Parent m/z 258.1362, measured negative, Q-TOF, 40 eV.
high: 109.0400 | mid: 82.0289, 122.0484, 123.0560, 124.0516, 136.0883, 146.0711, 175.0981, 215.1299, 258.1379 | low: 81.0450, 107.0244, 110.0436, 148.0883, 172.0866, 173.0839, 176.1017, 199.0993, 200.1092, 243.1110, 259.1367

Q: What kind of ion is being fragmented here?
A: [M-H]-
Q: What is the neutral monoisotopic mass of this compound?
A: 259.1433
Q: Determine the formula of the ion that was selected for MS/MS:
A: C13H16N5O-
Q: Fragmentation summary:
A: 136.0883 C7H10N3-; 124.0516 C5H6N3O-; 123.0560 C6H7N2O-; 109.0400 C5H5N2O-
Q: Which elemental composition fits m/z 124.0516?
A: C5H6N3O-
Q: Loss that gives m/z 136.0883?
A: C6H6N2O
Q: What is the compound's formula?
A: C13H17N5O
Q: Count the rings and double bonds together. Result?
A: 8
Q: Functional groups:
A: aniline nitrogen; pyrimidine
Q: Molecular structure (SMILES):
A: Cc1cc(=O)[nH]c(CNc2nc(C)nc(C)c2C)n1
